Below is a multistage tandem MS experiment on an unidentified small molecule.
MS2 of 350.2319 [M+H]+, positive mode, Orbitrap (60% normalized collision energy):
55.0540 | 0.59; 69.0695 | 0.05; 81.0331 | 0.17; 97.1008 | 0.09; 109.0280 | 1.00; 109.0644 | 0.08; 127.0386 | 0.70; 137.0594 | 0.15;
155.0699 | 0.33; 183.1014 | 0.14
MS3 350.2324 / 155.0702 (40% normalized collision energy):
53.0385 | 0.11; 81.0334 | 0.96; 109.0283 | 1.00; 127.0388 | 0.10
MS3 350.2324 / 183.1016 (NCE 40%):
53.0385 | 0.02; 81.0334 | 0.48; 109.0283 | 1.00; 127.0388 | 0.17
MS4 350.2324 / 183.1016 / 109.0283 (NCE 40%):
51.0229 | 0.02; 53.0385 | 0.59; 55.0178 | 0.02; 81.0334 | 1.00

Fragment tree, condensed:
C20H32NO4+, minus C10H17NO gives C10H15O3+
Q: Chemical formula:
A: C20H31NO4
Q: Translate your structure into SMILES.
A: CCOc1cc(C(=O)NC2CCCCC2C)cc(OCC)c1OCC
